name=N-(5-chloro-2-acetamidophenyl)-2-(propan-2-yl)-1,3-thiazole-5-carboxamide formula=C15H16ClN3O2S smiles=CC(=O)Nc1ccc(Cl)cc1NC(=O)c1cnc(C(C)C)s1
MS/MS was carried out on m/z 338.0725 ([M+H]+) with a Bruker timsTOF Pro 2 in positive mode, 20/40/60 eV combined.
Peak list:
Major (30-100%):
126.0377 [C6H8NS+] / 154.0326 [C7H8NOS+] / 296.0624 [C13H15ClN3OS+]
Moderate (5-30%):
83.9907 [C3H2NS+] / 112.0220 [C5H6NS+] / 113.0298 [C5H7NS+] / 128.0533 [C6H10NS+] / 338.0730 [C15H17ClN3O2S+]
Minor (0-5%):
167.0375 [C8H8ClN2+] / 169.0166 [C7H6ClN2O+] / 172.0432 / 278.0518 [C13H13ClN3S+]
